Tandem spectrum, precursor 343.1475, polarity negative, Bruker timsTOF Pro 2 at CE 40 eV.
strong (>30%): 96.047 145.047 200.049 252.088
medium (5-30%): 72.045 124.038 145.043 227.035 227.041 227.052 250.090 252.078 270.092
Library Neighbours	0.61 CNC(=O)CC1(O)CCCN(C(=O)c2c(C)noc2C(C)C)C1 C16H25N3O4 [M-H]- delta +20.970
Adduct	[M-H]-
Formula	C19H21FN2O3
Groups	amide; alcohol; benzene ring; piperidine; aryl fluoride
Smiles	Fc1ccc(C(=O)N2CCCC(O)(CC(=O)NC)C2)c2ccccc12
Name	2-[1-(4-fluoronaphthalene-1-carbonyl)-3-hydroxypiperidin-3-yl]-N-methylacetamide
